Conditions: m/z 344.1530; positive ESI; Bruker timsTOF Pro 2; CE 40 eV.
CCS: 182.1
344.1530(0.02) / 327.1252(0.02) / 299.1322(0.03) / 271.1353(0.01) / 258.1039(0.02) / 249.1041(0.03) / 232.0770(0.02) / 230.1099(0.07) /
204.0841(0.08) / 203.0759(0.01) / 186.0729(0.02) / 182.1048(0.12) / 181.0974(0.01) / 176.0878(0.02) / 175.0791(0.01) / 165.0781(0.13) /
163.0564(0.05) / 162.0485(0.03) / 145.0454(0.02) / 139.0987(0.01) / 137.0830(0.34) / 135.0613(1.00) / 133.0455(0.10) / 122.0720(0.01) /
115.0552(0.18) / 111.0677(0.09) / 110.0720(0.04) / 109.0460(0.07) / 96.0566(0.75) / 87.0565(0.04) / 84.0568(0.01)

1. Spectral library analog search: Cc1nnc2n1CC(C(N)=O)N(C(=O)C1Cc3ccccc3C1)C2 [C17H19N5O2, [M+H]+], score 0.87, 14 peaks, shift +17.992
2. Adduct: [M+H]+
3. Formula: C17H18FN5O2
4. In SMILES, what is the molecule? Cc1nnc2n1CC(C(N)=O)N(C(=O)CC=Cc1ccc(F)cc1)C2
